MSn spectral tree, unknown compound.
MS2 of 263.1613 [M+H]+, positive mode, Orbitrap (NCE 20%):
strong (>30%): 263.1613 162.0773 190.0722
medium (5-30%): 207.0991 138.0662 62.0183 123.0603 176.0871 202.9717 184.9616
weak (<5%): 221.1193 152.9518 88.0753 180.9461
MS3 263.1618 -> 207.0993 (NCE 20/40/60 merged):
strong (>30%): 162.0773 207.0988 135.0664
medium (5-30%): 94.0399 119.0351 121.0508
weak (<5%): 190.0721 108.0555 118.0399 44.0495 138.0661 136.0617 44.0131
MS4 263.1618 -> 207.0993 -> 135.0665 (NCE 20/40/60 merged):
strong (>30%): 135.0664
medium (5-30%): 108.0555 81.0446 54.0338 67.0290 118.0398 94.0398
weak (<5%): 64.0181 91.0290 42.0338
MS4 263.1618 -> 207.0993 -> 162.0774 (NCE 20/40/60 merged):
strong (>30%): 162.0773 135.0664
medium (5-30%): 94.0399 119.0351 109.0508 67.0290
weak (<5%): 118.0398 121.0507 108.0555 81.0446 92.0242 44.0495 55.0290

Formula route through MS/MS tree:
C12H19N6O+ -(C4H8)-> C8H11N6O+ -(CH3NO)-> C7H8N5+
Molecular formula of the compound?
C12H18N6O
Structure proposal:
CC(Nc1ncnc2nc[nH]c12)C(=O)NC(C)(C)C
